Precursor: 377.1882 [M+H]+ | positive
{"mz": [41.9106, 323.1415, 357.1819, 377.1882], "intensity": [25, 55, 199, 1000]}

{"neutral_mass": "376.1812", "candidate_formulas": "C14H29N6O2PS (-0.3 ppm), C21H21FN6 (-0.7 ppm), C20H25FN2O4 (+2.9 ppm); 42 CHNOPSFCl formulas within 5 ppm", "formula": "C21H21FN6", "fragments": "357.1819 C21H21N6+, 323.1415 C17H16FN6+", "neutral_losses": "FH (hydrogen fluoride) to 357.1819", "smiles": "Cc1c(F)c(Nc2ccc(-c3cn(C)cn3)cn2)cc2c1ncn2CC1CC1", "instrument": "Orbitrap ID-X", "collision_energy": "NCE 20%"}
